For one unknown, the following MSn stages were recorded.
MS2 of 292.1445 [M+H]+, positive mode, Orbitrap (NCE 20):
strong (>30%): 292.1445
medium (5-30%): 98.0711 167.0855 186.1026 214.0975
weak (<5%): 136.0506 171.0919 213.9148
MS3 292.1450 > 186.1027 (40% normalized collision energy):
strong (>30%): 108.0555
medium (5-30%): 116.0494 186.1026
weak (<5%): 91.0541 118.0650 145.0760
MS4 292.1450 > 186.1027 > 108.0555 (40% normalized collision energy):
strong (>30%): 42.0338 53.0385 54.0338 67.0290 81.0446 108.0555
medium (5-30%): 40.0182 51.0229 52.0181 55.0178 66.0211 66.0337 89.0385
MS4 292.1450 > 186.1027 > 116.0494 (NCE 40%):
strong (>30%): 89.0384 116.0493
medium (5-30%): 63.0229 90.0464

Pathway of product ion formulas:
C18H18N3O+ -(C7H6O)-> C11H12N3+ -(C6H6)-> C5H6N3+
C18H18N3O+ -(C7H6O)-> C11H12N3+ -(C3H6N2)-> C8H6N+
Provide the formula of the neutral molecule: C18H17N3O. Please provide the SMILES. Cn1cc(NC(=O)C(c2ccccc2)c2ccccc2)cn1.
